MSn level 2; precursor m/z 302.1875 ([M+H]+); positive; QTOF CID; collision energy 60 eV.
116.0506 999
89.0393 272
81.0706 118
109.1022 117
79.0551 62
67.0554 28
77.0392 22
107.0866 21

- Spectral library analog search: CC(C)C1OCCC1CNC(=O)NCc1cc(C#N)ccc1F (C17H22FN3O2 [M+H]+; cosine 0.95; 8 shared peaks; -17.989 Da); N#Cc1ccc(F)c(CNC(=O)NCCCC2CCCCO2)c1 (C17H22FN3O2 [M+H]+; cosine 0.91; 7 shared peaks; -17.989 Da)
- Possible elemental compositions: C14H24FN3O3 (+0.2 ppm), C17H23N3O2 (+4.0 ppm), C10H20FN9O (+9.1 ppm); 17 CHNOPSFCl formulas within 10 ppm
- Top-ranked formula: C17H23N3O2
- Molecular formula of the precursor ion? C17H24N3O2+
- What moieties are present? alcohol, nitrile, urea, benzene ring
- Enter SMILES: CC1(CNC(=O)NCc2cccc(C#N)c2)CCCCC1O
